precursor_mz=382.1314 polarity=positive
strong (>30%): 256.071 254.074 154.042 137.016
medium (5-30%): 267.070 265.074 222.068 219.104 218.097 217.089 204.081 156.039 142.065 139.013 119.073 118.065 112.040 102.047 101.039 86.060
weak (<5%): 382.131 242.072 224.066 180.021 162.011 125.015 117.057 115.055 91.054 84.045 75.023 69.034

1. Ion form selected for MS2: [M+H-NH3]+
2. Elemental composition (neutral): C21H23ClN4O2
3. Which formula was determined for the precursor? C21H21ClN3O2+
4. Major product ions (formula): 265.074 C13H14ClN2O2+, 254.074 C16H13ClN+, 218.097 C16H12N+, 154.042 C8H9ClN+, 137.016 C8H6Cl+
5. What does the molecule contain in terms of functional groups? amide, urea, benzene ring, indole, aryl chloride
6. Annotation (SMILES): NC(=O)NCCCC(=O)NCC(c1ccccc1Cl)c1c[nH]c2ccccc12
7. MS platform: Bruker timsTOF Pro 2
8. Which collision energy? stepped 20/40/60 eV
9. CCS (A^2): 191.3
